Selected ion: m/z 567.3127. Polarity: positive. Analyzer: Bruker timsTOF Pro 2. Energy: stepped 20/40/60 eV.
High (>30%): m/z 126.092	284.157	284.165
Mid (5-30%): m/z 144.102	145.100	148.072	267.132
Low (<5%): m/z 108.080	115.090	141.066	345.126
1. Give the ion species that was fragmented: [2M+H]+
2. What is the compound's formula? C13H21N3O4
3. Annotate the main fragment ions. 267.132 C13H19N2O4+; 144.102 C7H14NO2+; 141.066 C6H9N2O2+; 126.092 C7H12NO+; 108.080 C7H10N+
4. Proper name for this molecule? 2-(1-{[(1r,3r)-3-carbamoylcyclobutyl]carbamoyl}piperidin-3-yl)acetic acid
5. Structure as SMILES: NC(=O)C1CC(NC(=O)N2CCCC(CC(=O)O)C2)C1
